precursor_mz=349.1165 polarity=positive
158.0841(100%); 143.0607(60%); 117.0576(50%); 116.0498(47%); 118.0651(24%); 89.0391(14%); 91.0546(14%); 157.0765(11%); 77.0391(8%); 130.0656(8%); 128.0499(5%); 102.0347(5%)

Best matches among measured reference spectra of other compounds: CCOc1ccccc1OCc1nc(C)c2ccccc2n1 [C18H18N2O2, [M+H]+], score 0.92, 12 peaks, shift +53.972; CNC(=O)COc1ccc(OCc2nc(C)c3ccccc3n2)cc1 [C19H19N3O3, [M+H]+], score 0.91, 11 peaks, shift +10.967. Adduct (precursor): [M+H]+. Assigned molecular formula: C18H15F3N2O2. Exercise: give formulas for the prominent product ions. 158.0841 C10H10N2+, 157.0765 C10H9N2+, 143.0607 C9H7N2+, 128.0499 C9H6N+, 91.0546 C7H7+, 89.0391 C7H5+, 77.0391 C6H5+. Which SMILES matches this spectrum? FC(F)(F)COc1ccccc1OCc1nc(C)c2ccccc2n1. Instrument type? Bruker timsTOF Pro 2. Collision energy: 60 eV. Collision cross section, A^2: 171.2.
